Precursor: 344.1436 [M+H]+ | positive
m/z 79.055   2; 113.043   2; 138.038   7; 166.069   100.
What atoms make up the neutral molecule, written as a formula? C18H21N3O2S. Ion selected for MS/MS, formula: C18H22N3O2S+. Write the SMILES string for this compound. Cc1ccc(NC(=O)C(=O)NC(C)c2nc3c(s2)CCCC3)cc1. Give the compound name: N'-(4-methylphenyl)-N-[1-(4,5,6,7-tetrahydro-1,3-benzothiazol-2-yl)ethyl]ethanediamide. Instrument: Bruker timsTOF Pro 2. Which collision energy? 40 eV. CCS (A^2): 188.8.
